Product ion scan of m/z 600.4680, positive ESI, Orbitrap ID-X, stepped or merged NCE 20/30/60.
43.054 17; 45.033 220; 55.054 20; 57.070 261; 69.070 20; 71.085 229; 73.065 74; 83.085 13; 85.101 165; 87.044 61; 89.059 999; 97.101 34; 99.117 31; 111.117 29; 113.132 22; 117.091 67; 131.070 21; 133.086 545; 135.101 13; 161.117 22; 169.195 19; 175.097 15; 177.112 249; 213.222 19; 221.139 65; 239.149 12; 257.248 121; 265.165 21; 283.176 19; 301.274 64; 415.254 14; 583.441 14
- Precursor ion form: [M+NH4]+
- Neutral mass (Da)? 582.4343
- Candidate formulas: C30H62O10 (-0.2 ppm), C33H65Cl2FO2 (-0.7 ppm), C36H64Cl2O (+1.3 ppm), C32H62N4OS2 (-4.0 ppm); 47 CHNOPSFCl formulas within 5 ppm
- What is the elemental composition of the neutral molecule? C30H62O10
- Motif-indicating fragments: 57.070 = butyl cation
- Ring/double-bond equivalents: 0
- Structure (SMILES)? CCCCCCCCCCCCOCCOCCOCCOCCOCCOCCOCCOCCOCCO
- Name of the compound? Polidocanol
